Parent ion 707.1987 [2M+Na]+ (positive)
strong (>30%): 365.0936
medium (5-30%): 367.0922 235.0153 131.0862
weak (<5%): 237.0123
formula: C18H18N2O3S
fragments: 131.0862 C10H11+
smiles: c1cccc2c1C(NS(=O)(=O)Cc1noc3ccccc13)C(C)C2
instrument: Bruker timsTOF Pro 2
collision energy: 20/40/60 eV combined
ccs: 252.4
